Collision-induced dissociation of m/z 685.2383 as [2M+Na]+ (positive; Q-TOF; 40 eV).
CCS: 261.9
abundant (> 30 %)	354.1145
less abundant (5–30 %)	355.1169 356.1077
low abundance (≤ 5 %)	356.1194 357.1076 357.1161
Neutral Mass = 331.1242
Formula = C18H21NO3S
